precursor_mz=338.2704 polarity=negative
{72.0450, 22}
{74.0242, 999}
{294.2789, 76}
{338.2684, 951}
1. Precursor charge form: [M-H]-
2. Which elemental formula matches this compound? C20H37NO3
3. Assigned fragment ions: 294.2789 C19H36NO-, 74.0242 C2H4NO2-
4. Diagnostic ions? 74.0242 = glycinate
5. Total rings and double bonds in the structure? 3
6. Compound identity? N-oleoylglycine
7. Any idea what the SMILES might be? CCCCCCCCC=CCCCCCCCC(=O)NCC(=O)O
8. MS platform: Orbitrap ID-X, MSn scans merged into one pseudo-MS2
9. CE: merged NCE 20/30/40/60
